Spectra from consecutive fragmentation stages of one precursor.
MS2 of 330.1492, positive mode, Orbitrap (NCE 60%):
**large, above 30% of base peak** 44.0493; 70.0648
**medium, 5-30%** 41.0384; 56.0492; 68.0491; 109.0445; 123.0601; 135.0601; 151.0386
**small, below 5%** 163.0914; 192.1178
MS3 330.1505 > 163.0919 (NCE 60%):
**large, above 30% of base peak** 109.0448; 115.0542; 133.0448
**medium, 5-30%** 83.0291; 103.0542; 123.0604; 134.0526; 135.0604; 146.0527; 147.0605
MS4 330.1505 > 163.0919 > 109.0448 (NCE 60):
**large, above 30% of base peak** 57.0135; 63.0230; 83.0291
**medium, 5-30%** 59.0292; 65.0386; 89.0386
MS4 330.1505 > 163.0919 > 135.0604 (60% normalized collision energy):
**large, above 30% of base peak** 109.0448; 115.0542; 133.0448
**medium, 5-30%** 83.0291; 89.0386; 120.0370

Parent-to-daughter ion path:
C19H21FNO3+ -(C8H9NO3)-> C11H12F+ -(C4H6)-> C7H6F+
C19H21FNO3+ -(C8H9NO3)-> C11H12F+ -(C2H4)-> C9H8F+
Q: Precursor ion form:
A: [M+H]+
Q: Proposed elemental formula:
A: C19H20FNO3
Q: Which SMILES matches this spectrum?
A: c1(OCC2CNCCC2c2ccc(F)cc2)ccc2c(c1)OCO2
Q: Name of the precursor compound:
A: paroxetine
